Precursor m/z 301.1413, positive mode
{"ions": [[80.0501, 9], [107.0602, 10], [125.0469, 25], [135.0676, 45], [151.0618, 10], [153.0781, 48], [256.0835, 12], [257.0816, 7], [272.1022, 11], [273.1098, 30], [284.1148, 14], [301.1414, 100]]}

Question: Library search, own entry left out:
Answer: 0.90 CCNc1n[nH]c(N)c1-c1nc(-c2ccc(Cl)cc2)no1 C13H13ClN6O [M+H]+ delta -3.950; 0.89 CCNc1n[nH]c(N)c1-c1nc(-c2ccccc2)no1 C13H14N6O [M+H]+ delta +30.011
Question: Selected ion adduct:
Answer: [M+H]+
Question: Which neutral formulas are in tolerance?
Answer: C16H19F3O2 (+1.0 ppm), C14H16N6O2 (+1.8 ppm), C9H16F4N6O (+6.2 ppm), C18H20O4 (-7.1 ppm); 37 CHNOPSFCl formulas within 10 ppm
Question: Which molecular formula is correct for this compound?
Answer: C14H16N6O2
Question: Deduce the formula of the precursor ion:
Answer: C14H17N6O2+
Question: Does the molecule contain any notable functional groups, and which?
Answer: methoxy, benzene ring, pyrazole
Question: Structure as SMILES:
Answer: CCNc1n[nH]c(N)c1-c1nc(-c2ccc(OC)cc2)no1
Question: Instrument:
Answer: Bruker timsTOF Pro 2
Question: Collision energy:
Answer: 20/40/60 eV combined
Question: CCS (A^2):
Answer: 177.5
